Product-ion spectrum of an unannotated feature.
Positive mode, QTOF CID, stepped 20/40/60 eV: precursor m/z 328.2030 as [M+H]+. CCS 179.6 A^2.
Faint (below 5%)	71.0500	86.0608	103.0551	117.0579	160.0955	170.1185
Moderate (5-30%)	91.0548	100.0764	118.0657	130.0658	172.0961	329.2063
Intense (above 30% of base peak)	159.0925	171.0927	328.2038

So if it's [M+H]+, the molecule itself is 328.2030 - 1.0073 = 327.1957 Da.
My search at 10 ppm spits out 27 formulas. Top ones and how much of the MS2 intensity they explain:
C12H25N9S +1.1 ppm, 47%
C19H25N3O2 +3.2 ppm, 82%
C12H22FN9O +7.9 ppm, 52%
Checked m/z 170.1185 again - fits C9H16NO2+ under C19H25N3O2, nothing fits under C12H22FN9O.
Result: C19H25N3O2 explains the most MS/MS signal at +3.2 ppm, RDBE 9.
Which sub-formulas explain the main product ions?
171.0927 C11H11N2+, loss of C8H15NO2
170.1185 C9H16NO2+, loss of C10H10N2
159.0925 C10H11N2+, loss of C9H15NO2
100.0764 C5H10NO+, loss of C14H16N2O; methylene-morpholinium
91.0548 C7H7+, loss of C12H19N3O2
Structural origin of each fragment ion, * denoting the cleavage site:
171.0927 *Cc1cnc(C)n1-c1ccccc1
170.1185 *CN1CCOC(C2CCCO2)C1
159.0925 *c1cnc(C)n1-c1ccccc1
100.0764 *CN1CCOC(*)C1
Identified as Cc1ncc(CN2CCOC(C3CCCO3)C2)n1-c1ccccc1 (molecular formula C19H25N3O2).
